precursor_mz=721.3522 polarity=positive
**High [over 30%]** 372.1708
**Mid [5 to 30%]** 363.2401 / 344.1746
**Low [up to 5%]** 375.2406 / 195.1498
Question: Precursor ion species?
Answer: [2M+Na]+
Question: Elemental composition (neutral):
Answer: C18H24FN3O3
Question: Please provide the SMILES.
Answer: O=C(CN1CCCCC(O)C1=O)N1CCN(c2ccccc2F)CC1
Question: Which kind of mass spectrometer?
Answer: Bruker timsTOF Pro 2
Question: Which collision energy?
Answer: 60 eV
Question: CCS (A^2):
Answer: 270.4
